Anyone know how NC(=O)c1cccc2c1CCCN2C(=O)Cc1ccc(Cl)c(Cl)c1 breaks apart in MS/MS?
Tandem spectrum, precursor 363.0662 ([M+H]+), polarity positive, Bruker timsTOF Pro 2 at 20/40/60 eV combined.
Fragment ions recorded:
- abundant [over 30%]: 363.0664 [C18H17Cl2N2O2+] 106.0659 [C7H8N+] 158.9768 [C7H5Cl2+]
- less abundant [5 to 30%]: 134.0970 [C9H12N+] 320.0602 [C17H16Cl2NO+]
- low abundance [up to 5%]: 132.0813 [C9H10N+] 123.0006 [C7H4Cl+] 177.1025 [C10H13N2O+] 160.0758 [C10H10NO+] 149.0717 [C8H9N2O+]
